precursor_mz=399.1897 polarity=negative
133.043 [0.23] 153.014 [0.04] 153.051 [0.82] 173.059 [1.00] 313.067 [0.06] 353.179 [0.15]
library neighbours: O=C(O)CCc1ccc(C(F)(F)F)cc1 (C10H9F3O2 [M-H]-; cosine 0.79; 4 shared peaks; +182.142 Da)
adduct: [M+HCOO]-
candidate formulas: C13H27FN4O6 (+0.1 ppm), C19H25F3N2O (-1.1 ppm), C19H31ClN2S (+5.2 ppm), C12H28FN6O3P (-8.3 ppm); 41 CHNOPSFCl formulas within 10 ppm
formula: C19H25F3N2O
smiles: CC(CNC(=O)C1CCN(C2CC2)CC1)c1ccc(C(F)(F)F)cc1
instrument: Bruker timsTOF Pro 2
collision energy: 40 eV
ccs: 199.1
